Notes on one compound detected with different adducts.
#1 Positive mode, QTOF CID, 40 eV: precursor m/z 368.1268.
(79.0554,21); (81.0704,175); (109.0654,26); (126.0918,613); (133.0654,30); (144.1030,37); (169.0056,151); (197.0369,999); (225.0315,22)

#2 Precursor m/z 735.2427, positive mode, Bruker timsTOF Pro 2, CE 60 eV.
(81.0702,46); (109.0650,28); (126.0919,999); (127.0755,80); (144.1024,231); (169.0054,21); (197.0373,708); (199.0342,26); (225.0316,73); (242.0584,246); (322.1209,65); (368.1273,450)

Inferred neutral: 367.1195 from 368.1268 as [M+H]+; 367.1177 from 735.2427 as [2M+H]+
Question: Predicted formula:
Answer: C18H22ClNO5
Question: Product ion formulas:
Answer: from the [2M+H]+ precursor, 242.0584 C11H13ClNO3+, 197.0373 C10H10ClO2+, 144.1024 C7H14NO2+, 127.0755 C7H11O2+, 126.0919 C7H12NO+
Question: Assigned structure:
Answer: O=C(Cc1cc(Cl)c2c(c1)OCCCO2)NC1CCC(C(=O)O)CC1
Question: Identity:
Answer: 4-[2-(9-chloro-3,4-dihydro-2H-1,5-benzodioxepin-7-yl)acetamido]cyclohexane-1-carboxylic acid
